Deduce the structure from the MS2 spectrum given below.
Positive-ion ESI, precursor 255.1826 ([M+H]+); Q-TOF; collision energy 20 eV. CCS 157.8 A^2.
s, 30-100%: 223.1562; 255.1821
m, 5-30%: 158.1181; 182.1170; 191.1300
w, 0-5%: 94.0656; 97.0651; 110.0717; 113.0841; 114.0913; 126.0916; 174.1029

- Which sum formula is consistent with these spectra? C12H22N4O2
- functional_groups: methoxy, tertiary amine, pyrrolidine
- Elucidated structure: CCc1nc(CN2CC(OC)CC2COC)n[nH]1
